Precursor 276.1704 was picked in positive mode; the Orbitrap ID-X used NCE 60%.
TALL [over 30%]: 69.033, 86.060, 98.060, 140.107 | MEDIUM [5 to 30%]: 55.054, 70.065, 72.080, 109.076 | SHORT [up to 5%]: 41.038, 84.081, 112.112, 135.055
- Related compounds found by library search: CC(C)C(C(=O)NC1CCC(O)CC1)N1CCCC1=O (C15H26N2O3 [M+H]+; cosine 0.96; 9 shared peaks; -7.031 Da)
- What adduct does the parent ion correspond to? [M+H]+
- What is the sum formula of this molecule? C15H21N3O2
- Diagnostic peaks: 72.080 = valine immonium; 70.065 = pyrrolinium (proline/pyrrolidine immonium)
- Candidate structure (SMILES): Cc1ccncc1NC(=O)C(C(C)C)N1CCCC1=O
